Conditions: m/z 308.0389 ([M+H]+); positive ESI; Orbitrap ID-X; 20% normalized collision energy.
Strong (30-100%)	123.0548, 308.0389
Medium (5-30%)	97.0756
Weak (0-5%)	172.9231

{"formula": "C13H14BrN3O", "fragments": "123.0548 C6H7N2O+, 97.0756 C5H9N2+", "smiles": "CCn1cc(C(=O)Nc2ccc(Br)c(C)c2)cn1"}
